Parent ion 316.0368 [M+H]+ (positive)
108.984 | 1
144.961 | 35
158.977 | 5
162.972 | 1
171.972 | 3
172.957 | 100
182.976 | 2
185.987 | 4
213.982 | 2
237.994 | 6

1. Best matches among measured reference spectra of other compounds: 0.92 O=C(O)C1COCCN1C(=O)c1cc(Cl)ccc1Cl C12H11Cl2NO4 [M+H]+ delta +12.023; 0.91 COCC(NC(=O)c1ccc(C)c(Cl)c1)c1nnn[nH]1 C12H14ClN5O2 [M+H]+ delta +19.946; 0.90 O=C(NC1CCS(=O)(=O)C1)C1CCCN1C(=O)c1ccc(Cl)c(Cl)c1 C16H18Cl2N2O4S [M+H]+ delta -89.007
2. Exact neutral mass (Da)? 315.0290
3. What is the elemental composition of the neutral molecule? C11H11Cl2N5O2
4. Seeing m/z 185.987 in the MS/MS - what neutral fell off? C3H6N4O2
5. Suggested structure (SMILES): COCC(NC(=O)c1cc(Cl)cc(Cl)c1)c1nnn[nH]1
6. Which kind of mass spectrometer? Bruker timsTOF Pro 2
7. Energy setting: 40 eV
8. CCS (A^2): 170.4
